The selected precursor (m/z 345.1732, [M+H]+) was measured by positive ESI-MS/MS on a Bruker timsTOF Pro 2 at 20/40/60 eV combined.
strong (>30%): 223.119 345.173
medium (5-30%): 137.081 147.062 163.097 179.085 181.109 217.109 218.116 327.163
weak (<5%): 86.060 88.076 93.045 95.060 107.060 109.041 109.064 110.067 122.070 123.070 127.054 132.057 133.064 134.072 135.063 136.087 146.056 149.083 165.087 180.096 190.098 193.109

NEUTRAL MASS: 344.1649
PRECURSOR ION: C18H22FN4O2+
FRAGMENTS: 327.163 C18H20FN4O+, 223.119 C10H15N4O2+, 181.109 C8H13N4O+
NEUTRAL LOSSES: H2O (water) to 327.163
FORMULA: C18H21FN4O2
RDBE: 10
GROUPS: alcohol; aniline nitrogen; benzene ring; morpholine; pyrrolidine; pyrimidine; aryl fluoride
SMILES: OC1CC(c2cccc(F)c2)N(c2cc(N3CCOCC3)ncn2)C1
NAME: 5-(3-fluorophenyl)-1-[6-(morpholin-4-yl)pyrimidin-4-yl]pyrrolidin-3-ol
